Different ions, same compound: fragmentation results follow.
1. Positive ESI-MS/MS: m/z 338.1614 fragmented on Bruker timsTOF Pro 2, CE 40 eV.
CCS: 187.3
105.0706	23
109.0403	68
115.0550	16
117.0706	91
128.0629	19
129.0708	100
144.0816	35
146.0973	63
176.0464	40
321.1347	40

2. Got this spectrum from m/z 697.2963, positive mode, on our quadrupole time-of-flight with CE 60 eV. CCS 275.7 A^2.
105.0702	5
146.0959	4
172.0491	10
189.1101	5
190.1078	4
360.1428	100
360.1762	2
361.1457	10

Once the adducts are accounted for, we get 337.1541 from 338.1614 as [M+H]+, 337.1535 from 697.2963 as [2M+Na]+.
Neutral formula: C18H19N5O2
Annotate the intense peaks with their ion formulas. from the [M+H]+ precursor, 176.0464 C8H6N3O2+; 146.0973 C10H12N+; 129.0708 C10H9+; 117.0706 C9H9+; 109.0403 C5H5N2O+
Canonical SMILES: Cn1ccc(-c2cc(C(=O)NCC3Cc4ccccc4CN3)no2)n1
